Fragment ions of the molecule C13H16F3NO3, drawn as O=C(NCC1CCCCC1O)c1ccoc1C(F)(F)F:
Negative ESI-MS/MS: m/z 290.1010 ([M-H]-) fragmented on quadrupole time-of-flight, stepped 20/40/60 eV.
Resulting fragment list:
strong (>30%): 87.006 [C4HF2-] 115.000 [C5HF2O-] 135.007 [C5H2F3O-] 290.103 [C13H15F3NO3-]
medium (5-30%): 109.066 [C7H9O-] 154.087 [C8H12NO2-]
weak (<5%): 97.066 [C6H9O-] 128.028
Collision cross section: 162.2
